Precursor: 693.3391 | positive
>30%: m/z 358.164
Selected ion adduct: [2M+Na]+
What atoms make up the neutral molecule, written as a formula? C19H21N5O
Instrument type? Bruker timsTOF Pro 2
Energy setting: 40 eV
Collision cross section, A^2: 283.6
